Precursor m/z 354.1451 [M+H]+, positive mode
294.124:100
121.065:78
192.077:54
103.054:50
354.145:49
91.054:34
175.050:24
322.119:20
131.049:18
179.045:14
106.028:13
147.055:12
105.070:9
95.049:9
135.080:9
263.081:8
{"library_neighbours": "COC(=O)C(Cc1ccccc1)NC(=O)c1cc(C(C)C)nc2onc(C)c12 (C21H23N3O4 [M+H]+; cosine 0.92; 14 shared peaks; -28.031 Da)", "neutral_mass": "353.1376", "formula": "C19H19N3O4", "smiles": "COC(=O)C(Cc1ccccc1)NC(=O)c1cc(C)nc2onc(C)c12", "instrument": "Orbitrap ID-X", "collision_energy": "NCE 20/30/60 merged"}
